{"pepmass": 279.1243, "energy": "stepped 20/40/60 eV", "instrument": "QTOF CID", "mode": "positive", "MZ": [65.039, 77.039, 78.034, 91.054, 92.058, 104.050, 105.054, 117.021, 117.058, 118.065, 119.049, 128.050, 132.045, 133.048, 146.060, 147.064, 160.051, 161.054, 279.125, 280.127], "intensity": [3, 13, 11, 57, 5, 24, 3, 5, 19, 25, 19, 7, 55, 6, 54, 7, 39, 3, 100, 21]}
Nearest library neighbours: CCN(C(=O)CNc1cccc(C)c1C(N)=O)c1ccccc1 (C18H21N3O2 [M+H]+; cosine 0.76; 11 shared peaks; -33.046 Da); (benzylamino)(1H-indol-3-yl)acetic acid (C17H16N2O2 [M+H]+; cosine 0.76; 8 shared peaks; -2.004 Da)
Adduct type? [M+H]+
Assigned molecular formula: C16H14N4O
Which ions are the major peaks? 146.060 C9H8NO+; 132.045 C8H6NO+; 91.054 C7H7+
Please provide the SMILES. n1nn(C)c2ccc(C(=O)N3Cc4ccccc4C3)cc12
